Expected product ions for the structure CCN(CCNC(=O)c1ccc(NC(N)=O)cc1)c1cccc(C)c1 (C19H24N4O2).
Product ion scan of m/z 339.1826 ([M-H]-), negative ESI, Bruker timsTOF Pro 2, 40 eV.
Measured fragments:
BIG PEAKS: [92.051	296.177]
MID-SIZE PEAKS: [131.062	134.097	147.057]
SMALL PEAKS: [106.065	117.046	135.057]
CCS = 196.8
